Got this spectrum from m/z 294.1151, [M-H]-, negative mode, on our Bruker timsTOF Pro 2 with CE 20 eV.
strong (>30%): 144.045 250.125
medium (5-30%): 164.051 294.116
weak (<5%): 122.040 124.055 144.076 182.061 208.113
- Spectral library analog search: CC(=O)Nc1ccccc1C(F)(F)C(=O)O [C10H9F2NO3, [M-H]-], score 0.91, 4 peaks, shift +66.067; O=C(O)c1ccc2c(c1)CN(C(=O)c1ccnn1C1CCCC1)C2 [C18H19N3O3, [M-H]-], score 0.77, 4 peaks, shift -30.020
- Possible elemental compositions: C15H18FNO4 (+1.3 ppm), C8H15F2N7O3 (+6.5 ppm), C15H19ClFN3 (-9.4 ppm); 27 CHNOPSFCl formulas within 10 ppm
- Provide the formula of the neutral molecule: C15H18FNO4
- Which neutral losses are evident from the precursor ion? CO2 (carbon dioxide) to 250.125
- Anyone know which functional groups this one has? carboxylic acid; amide; benzene ring; aryl fluoride
- Suggested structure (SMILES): O=C(O)Cc1ccc(NC(=O)COC2CCCC2)cc1F
